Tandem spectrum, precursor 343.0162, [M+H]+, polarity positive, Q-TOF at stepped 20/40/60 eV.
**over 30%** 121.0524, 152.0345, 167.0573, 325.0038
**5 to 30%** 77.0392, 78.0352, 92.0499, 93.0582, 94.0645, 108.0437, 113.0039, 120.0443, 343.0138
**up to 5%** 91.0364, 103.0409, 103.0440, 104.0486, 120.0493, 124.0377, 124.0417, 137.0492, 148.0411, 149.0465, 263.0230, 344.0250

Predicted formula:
C13H11ClN2O5S
Connectivity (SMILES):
COc1ccc(C(=O)O)cc1NS(=O)(=O)c1cncc(Cl)c1
